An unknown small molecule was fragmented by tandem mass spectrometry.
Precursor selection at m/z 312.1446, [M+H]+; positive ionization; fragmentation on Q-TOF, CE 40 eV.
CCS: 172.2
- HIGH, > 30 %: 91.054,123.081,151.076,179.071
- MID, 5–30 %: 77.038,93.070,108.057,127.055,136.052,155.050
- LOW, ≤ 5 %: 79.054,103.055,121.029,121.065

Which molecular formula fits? C15H21NO6. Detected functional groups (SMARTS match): carboxylic acid, amide, methoxy, benzene ring. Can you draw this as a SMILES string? N(CCOC)(CC(=O)O)C(=O)c1cc(OC)c(C)c(OC)c1.
